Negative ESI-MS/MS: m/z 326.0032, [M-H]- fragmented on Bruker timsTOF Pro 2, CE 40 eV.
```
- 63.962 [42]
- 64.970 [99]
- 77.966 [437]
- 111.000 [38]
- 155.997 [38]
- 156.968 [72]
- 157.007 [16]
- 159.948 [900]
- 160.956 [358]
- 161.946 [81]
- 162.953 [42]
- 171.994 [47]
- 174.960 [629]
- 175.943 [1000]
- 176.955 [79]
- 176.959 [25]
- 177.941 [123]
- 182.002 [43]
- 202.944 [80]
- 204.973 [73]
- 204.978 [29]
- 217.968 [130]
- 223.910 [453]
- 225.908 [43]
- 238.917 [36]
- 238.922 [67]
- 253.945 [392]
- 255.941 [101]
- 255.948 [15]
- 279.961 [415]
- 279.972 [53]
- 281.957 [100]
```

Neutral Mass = 327.0099
Formula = C11H15Cl2NO4S
Smiles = OCC(CC)NS(=O)(=O)c1ccc(Cl)c(Cl)c1OC
